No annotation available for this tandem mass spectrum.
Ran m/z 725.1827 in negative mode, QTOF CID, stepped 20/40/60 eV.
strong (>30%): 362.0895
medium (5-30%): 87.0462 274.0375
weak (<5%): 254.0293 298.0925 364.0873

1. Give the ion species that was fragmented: [2M-H]-
2. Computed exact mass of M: 363.0952
3. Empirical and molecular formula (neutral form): C15H19F2NO5S
4. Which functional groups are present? carboxylic acid, alcohol, sulfonamide, benzene ring, piperidine, aryl fluoride
5. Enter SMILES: CC(C)(C(=O)O)C1(O)CCN(S(=O)(=O)c2cccc(F)c2F)CC1
